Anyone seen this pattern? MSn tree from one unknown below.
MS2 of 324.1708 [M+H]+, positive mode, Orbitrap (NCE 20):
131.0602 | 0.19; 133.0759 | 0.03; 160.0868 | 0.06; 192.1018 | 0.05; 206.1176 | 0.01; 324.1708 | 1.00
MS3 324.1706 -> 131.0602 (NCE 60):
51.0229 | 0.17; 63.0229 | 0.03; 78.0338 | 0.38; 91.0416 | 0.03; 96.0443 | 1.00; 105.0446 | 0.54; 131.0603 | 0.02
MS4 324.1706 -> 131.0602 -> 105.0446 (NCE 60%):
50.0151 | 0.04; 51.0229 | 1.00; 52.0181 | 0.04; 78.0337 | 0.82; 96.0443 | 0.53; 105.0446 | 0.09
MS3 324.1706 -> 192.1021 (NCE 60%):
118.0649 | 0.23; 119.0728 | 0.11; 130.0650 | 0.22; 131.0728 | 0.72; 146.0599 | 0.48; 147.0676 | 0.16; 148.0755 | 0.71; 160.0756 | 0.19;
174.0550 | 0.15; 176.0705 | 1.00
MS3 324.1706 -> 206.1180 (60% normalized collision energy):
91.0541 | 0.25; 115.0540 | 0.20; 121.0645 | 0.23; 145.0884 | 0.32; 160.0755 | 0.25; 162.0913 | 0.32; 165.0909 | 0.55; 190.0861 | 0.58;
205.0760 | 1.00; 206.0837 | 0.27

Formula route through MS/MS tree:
C19H22N3O2+ -(C11H15NO2)-> C8H7N2+ -(C2H2)-> C6H5N2+
C19H22N3O2+ -(C8H8N2)-> C11H14NO2+
C19H22N3O2+ -(C7H6N2)-> C12H16NO2+
FORMULA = C19H21N3O2
SMILES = COc1cc2c(cc1OC)CN(Cc1cn3ccccc3n1)CC2
